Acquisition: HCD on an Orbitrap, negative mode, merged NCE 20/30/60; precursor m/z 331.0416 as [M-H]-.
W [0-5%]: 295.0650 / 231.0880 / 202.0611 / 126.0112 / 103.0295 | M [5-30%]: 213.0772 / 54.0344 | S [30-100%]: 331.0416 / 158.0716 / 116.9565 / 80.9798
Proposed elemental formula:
C15H13ClN4OS
Predicted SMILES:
Cn1nc(-c2ccncc2)cc1CNC(=O)c1ccc(Cl)s1
